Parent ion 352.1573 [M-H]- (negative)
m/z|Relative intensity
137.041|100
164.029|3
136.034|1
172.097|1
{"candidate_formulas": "C18H24FNO5 (+2.1 ppm), C13H25ClF5N3 (-3.2 ppm), C10H23N7O7 (-3.7 ppm), C12H25FN5O4P (+5.0 ppm), C14H25F6NS (+9.6 ppm); 47 CHNOPSFCl formulas within 10 ppm", "formula": "C18H24FNO5", "precursor_ion": "C18H23FNO5-", "fragments": "137.041 C8H6FO-", "smiles": "COc1ccc(CCC(=O)NCC(C(=O)O)C2CCOCC2)cc1F", "instrument": "Bruker timsTOF Pro 2", "collision_energy": "60 eV", "ccs": "183.0"}
